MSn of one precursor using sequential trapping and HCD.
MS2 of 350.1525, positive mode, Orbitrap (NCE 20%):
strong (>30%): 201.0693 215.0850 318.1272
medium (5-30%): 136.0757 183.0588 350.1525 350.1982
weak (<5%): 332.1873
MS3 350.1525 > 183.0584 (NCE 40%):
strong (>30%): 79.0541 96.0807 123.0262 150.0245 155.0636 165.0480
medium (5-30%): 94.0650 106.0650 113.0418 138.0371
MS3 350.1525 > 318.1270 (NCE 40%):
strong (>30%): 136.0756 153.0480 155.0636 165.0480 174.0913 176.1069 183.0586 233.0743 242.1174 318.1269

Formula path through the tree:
C17H24N3O3S+ -(C9H13NO2)-> C8H11N2OS+
C17H24N3O3S+ -(CH4O)-> C16H20N3O2S+
1. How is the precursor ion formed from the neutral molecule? [M+H]+
2. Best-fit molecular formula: C17H23N3O3S
3. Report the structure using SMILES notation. COC(=O)c1nc(NC(=O)CCCn2cccc2)sc1CC(C)C
